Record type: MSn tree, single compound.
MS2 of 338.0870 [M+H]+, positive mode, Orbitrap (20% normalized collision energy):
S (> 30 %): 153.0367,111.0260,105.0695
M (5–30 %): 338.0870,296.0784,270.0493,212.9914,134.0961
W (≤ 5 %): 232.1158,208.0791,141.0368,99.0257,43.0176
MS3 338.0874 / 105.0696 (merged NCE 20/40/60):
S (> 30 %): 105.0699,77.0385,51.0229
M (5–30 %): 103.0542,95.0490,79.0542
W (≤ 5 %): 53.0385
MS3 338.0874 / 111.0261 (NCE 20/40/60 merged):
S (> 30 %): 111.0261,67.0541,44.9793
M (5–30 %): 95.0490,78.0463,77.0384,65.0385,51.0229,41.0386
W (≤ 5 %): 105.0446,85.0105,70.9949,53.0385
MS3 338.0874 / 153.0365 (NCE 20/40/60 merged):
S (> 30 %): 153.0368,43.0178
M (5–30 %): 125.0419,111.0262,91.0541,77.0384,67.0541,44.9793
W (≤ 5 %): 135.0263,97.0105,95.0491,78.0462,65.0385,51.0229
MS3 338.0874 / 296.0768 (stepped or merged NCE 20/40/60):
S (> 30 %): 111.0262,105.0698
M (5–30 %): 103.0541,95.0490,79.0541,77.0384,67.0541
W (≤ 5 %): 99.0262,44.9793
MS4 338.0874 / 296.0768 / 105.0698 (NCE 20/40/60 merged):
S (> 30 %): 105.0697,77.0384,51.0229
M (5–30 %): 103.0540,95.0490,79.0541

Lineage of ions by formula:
C16H20NO3S2+, minus C8H11NO3S2 gives C8H9+
C16H20NO3S2+, minus C10H13NO3S gives C6H7S+
C16H20NO3S2+, minus C8H11NO2S gives C8H9OS+
C16H20NO3S2+, minus C2H2O gives C14H18NO2S2+, minus C6H9NO2S2 gives C8H9+
Candidate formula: C16H19NO3S2. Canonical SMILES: c1cc(CCNS(=O)(=O)CCc2ccccc2)sc1C(C)=O.
